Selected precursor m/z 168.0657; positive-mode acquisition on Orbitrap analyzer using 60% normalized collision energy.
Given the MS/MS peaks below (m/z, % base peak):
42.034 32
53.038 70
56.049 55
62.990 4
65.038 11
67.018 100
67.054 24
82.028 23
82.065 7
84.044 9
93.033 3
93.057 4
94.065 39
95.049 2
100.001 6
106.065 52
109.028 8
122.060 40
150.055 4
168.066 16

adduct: [M+H]+
formula: C8H9NO3
smiles: Cc1cc(=O)c(C(=O)O)cn1C
